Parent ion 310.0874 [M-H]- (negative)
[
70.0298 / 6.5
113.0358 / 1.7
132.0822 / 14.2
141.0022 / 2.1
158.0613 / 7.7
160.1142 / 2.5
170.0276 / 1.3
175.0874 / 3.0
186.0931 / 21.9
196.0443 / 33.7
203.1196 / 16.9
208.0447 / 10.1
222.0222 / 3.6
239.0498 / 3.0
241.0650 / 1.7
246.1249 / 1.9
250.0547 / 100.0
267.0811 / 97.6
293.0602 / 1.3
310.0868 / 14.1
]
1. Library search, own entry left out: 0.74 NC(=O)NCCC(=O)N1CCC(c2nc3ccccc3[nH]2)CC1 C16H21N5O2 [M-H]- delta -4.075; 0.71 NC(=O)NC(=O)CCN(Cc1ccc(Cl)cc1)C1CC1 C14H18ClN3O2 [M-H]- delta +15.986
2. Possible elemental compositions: C10H18FN3O5S (-1.4 ppm), C13H17N3O4S (+2.2 ppm), C10H21N3O4S2 (-8.6 ppm); 48 CHNOPSFCl formulas within 10 ppm
3. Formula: C13H17N3O4S
4. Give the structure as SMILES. NC(=O)NC(=O)CCN1CCS(=O)(=O)c2ccccc2C1
5. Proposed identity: [3-(1,1-dioxo-2,3,4,5-tetrahydro-1lambda6,4-benzothiazepin-4-yl)propanoyl]urea
6. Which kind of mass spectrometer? Bruker timsTOF Pro 2
7. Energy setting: 20 eV
8. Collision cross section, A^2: 167.8
